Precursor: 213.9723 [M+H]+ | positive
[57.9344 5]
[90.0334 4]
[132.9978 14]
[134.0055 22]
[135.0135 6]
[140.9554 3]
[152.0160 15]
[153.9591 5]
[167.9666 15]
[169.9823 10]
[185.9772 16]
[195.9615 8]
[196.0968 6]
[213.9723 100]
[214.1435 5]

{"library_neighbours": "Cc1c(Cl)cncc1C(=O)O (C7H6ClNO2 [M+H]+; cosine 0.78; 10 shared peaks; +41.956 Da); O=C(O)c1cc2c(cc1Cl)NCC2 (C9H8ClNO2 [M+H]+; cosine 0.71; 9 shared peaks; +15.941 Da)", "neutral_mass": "212.9651", "formula": "C8H4ClNO2S", "fragments": "185.9772 C7H5ClNOS+, 167.9666 C7H3ClNS+, 134.0055 C7H4NS+", "neutral_losses": "CO (carbon monoxide) to 185.9772; CH2O2 (formic acid (or H2O + CO)) to 167.9666", "smiles": "O=C(O)c1csc2ncc(Cl)cc12", "instrument": "Orbitrap ID-X", "collision_energy": "merged NCE 20/45/60"}
